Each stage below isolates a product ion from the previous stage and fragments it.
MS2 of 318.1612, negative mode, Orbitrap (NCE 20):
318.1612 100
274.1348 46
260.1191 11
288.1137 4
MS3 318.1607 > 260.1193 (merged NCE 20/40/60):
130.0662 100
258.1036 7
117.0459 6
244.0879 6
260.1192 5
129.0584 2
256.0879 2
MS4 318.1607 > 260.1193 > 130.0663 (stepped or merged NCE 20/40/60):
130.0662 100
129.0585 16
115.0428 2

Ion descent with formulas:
C20H20N3O- -(C3H6O)-> C17H14N3- -(C8H6N2)-> C9H8N-
adduct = [M-H]-
formula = C20H21N3O
smiles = Cc1[nH]c2ccccc2c1Cc1nc2ccccc2n1CC(C)O
